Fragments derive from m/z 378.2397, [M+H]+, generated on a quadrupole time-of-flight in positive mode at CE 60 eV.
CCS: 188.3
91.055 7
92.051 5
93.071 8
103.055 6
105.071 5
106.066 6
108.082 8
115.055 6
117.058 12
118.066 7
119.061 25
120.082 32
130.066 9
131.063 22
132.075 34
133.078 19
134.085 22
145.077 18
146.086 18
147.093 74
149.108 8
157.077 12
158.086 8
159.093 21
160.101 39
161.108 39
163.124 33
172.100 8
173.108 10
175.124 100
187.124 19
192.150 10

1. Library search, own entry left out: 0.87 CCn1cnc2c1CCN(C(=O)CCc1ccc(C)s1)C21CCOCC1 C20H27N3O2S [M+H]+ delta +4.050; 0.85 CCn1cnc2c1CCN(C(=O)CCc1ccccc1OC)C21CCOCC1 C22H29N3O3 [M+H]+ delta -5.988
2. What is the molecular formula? C20H31N3O4
3. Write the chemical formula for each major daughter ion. 175.124 C11H15N2+; 163.124 C10H15N2+; 161.108 C10H13N2+; 160.101 C10H12N2+; 147.093 C9H11N2+; 131.063 C8H7N2+; 120.082 C8H10N+; 119.061 C7H7N2+
4. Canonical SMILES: CCn1cnc2c1CCN(C(=O)CCOCC1CCCO1)C21CCOCC1
